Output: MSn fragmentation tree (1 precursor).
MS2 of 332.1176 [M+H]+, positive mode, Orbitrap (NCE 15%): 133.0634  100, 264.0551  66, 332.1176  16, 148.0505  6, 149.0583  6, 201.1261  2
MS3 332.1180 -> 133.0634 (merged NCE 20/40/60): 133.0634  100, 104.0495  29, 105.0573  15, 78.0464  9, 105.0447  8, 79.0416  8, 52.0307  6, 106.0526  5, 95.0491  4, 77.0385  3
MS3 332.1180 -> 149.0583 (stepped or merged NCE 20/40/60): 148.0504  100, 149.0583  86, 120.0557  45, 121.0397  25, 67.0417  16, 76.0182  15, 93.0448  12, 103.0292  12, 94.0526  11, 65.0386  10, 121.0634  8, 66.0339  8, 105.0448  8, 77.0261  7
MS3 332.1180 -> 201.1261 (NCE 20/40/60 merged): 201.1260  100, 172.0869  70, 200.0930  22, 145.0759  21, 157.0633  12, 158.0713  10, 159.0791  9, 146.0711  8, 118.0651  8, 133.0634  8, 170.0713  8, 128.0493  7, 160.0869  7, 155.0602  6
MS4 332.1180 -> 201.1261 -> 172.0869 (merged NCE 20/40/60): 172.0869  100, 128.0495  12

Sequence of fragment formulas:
C15H18N5O2S+ -(C8H11N2O2S)-> C7H7N3+
{"formula": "C15H17N5O2S", "smiles": "O=S(=O)(Nc1cccc2cn[nH]c12)c1ccnn1CC1CCC1"}
